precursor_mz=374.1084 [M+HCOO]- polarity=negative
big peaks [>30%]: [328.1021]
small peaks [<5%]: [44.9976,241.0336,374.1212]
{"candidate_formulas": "C13H14F3N5O2 (+0.7 ppm), C16H16FN5S (-2.6 ppm), C17H22Cl2FN (-3.5 ppm), C12H19ClF3N3O2 (-4.8 ppm); 28 CHNOPSFCl formulas within 5 ppm", "formula": "C13H14F3N5O2", "fragments": "328.1021 C13H13F3N5O2-", "smiles": "O=C(NCc1nnc2cc(C(F)(F)F)ccn12)N1CCOCC1", "instrument": "Orbitrap ID-X", "collision_energy": "NCE 15"}
